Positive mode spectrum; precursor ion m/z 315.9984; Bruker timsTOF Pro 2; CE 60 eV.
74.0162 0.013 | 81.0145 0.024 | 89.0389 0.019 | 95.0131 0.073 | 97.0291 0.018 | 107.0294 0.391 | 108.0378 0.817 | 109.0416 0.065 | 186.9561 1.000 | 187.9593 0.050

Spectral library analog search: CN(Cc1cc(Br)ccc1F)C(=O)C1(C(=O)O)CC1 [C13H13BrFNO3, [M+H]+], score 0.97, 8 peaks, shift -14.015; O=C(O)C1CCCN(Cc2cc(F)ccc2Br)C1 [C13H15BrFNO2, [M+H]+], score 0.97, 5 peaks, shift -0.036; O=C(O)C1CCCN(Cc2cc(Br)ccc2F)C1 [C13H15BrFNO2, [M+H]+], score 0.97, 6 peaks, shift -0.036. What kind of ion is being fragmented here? [M+H]+. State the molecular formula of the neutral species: C12H11BrFNO3. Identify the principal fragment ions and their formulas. 186.9561 C7H5BrF+, 108.0378 C7H5F+, 107.0294 C7H4F+. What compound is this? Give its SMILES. O=C(O)C1(C(=O)NCc2cc(F)ccc2Br)CC1.
